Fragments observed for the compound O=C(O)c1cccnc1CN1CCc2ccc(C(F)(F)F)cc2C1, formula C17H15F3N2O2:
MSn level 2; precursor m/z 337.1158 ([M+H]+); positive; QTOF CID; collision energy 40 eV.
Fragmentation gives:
214.0843[100] C11H11F3N+
136.0399[21] C7H6NO2+
147.0564[13]
165.0665[9] C8H9N2O2+
121.0767[8]
185.0579[6] C10H8F3+
108.0450[6]
92.0504[5]
200.0689[4] C10H9F3N+
124.0399[4] C6H6NO2+
337.1162[4] C17H16F3N2O2+
198.0535[4] C10H7F3N+
Ion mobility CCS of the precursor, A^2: 174.9
